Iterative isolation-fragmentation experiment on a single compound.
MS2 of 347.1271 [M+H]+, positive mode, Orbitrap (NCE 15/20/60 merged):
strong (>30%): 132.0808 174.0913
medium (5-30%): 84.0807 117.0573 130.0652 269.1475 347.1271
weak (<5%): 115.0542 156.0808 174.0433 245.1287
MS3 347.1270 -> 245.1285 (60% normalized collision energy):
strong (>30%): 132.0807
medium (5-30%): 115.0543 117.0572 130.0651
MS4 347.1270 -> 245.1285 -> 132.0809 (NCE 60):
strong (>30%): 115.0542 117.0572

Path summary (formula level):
C17H20ClN4O2+ -(C3H3ClN2)-> C14H17N2O2+ -(C5H7NO2)-> C9H10N+
FORMULA	C17H19ClN4O2
SMILES	CC(=O)N1CCC(NC(=O)CCn2cc(Cl)cn2)c2ccccc21
